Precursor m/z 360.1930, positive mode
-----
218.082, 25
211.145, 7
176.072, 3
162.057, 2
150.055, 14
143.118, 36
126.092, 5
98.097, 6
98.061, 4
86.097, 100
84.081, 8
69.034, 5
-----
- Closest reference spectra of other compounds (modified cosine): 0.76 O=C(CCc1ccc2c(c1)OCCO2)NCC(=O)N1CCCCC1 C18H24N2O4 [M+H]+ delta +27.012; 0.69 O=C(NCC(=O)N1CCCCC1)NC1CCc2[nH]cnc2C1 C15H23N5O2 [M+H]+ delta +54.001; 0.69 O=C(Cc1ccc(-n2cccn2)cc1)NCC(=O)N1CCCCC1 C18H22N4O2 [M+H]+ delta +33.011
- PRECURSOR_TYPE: [M+H]+
- MONOISOTOPIC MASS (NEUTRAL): 359.1845
- Chemical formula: C19H25N3O4
- What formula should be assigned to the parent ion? C19H26N3O4+
- Annotate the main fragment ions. 218.082 C12H12NO3+, 211.145 C11H19N2O2+, 150.055 C8H8NO2+, 143.118 C7H15N2O+, 126.092 C7H12NO+, 98.097 C6H12N+, 86.097 C5H12N+, 84.081 C5H10N+
- Which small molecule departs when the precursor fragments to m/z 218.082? C7H14N2O
- Identify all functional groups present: amide, methoxy, nitrile, benzene ring, piperidine
- Enter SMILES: COc1cc(C#N)ccc1OCCCC(=O)NCC(=O)N1CCCCC1
- Instrument: Bruker timsTOF Pro 2
- CE: 40 eV
- CCS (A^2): 182.9
